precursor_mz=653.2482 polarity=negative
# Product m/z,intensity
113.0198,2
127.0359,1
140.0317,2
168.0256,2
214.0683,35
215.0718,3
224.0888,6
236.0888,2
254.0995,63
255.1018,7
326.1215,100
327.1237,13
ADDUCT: [2M-H]-
FORMULA: C16H19F2NO4
SMILES: O=C(O)CCN(Cc1ccc(F)c(F)c1)C(=O)CC1CCOC1
INSTRUMENT: Bruker timsTOF Pro 2
COLLISION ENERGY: 20/40/60 eV combined
CCS: 252.3
